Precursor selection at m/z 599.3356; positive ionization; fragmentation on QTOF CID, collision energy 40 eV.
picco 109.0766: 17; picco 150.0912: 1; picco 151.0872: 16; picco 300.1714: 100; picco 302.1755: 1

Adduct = [2M+H]+
Neutral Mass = 299.1634
Formula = C17H21N3O2
Fragments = 300.1714 C17H22N3O2+; 151.0872 C8H11N2O+; 109.0766 C6H9N2+
Groups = amide; benzene ring; pyrazole
Smiles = Cc1c(CCC(=O)N2c3ccccc3OCC2C)cnn1C
Name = 3-(1,5-dimethyl-1H-pyrazol-4-yl)-1-(3-methyl-3,4-dihydro-2H-1,4-benzoxazin-4-yl)propan-1-one
